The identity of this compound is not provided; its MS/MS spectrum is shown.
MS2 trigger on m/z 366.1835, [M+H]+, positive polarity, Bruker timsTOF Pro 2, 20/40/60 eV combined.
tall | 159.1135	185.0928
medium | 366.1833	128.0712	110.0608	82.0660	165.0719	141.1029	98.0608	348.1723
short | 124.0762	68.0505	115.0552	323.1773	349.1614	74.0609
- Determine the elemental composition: C18H24FN3O4
- Report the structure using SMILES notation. CNC(=O)CC1CN(C(=O)NCc2cccc(OC3CC3)c2F)CC1O
